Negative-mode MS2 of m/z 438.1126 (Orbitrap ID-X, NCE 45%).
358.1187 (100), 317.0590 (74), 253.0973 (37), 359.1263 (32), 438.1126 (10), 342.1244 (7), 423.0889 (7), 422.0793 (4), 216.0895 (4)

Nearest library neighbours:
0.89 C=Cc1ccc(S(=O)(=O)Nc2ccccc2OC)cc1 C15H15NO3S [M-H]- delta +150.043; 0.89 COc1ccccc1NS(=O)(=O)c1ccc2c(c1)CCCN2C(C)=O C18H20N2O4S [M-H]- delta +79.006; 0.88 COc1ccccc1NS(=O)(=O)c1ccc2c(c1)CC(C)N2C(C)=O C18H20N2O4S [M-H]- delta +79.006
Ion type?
[M-H]-
Which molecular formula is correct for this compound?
C22H21N3O5S
Fragment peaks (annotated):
423.0889 C21H17N3O5S-, 317.0590 C15H13N2O4S-, 253.0973 C15H13N2O2-
Identify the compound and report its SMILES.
CCCN1C(=O)c2cc(S(=O)(=O)Nc3ccccc3OC)ccc2Oc2cccnc21
